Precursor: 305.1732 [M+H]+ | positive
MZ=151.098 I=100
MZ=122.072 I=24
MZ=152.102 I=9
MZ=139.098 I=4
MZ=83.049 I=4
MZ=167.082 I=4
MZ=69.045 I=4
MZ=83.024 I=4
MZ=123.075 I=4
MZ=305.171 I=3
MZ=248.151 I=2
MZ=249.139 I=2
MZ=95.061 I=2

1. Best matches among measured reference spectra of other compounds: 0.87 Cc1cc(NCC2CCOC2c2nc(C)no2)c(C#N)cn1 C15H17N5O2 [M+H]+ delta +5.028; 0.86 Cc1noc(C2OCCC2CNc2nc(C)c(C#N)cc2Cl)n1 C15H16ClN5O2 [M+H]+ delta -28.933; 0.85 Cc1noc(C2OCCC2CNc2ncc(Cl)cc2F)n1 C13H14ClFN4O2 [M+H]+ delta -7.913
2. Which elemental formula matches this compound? C14H20N6O2
3. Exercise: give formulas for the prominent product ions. 151.098 C7H11N4+, 139.098 C6H11N4+, 122.072 C6H8N3+
4. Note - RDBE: 8
5. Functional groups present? pyrimidine
6. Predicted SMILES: Cc1noc(C2OCCC2CNc2ccnc(N(C)C)n2)n1
7. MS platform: Bruker timsTOF Pro 2
8. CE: 40 eV
9. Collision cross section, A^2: 171.0
